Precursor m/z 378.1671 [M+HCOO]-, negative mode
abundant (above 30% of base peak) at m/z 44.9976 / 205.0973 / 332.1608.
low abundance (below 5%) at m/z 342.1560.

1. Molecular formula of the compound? C17H23N3O4
2. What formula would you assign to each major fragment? 332.1608 C17H22N3O4-, 205.0973 C11H13N2O2-, 44.9976 CHO2-
3. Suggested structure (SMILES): COC(=O)N1CCc2ccc(NC(=O)NC3CCOCC3)cc2C1
4. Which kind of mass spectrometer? Orbitrap ID-X
5. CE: 20% (normalized)
